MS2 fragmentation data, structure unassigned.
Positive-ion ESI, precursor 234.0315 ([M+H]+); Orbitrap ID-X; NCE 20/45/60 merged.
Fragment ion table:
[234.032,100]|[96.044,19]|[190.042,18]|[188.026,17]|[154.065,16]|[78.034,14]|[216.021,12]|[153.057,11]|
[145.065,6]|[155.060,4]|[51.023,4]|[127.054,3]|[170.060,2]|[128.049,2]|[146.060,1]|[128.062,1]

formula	C12H8ClNO2
smiles	O=C(O)c1cc(-c2ccccn2)ccc1Cl
